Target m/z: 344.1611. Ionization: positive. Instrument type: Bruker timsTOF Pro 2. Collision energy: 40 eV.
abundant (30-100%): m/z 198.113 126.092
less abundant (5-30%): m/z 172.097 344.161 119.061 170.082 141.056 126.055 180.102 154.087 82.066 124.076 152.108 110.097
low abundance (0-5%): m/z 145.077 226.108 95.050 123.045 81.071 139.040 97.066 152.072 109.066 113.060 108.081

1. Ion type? [M+H]+
2. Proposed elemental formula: C18H21N3O4
3. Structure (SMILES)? CC(C(=O)N1CC2COCCC2(C(=O)O)C1)n1cnc2ccccc21
4. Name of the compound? (3aS,7aS)-2-[2-(1H-1,3-benzodiazol-1-yl)propanoyl]-octahydropyrano[3,4-c]pyrrole-7a-carboxylic acid
